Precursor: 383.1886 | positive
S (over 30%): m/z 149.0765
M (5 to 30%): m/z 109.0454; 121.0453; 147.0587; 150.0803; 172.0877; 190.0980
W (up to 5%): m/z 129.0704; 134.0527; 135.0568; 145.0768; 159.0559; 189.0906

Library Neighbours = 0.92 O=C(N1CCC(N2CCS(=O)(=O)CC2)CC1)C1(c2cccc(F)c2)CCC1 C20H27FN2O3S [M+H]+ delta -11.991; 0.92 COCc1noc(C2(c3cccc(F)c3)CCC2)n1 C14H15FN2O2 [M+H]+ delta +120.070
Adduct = [M+H]+
Formula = C21H23FN4O2
Precursor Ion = C21H24FN4O2+
Fragments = 149.0765 C10H10F+; 121.0453 C8H6F+; 109.0454 C7H6F+
Smiles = NC(=O)c1cccnc1N1CCN(C(=O)C2(c3cccc(F)c3)CCC2)CC1
Name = 2-{4-[1-(3-fluorophenyl)cyclobutanecarbonyl]piperazin-1-yl}pyridine-3-carboxamide
Instrument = Bruker timsTOF Pro 2
Collision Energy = 40 eV
Ccs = 188.5
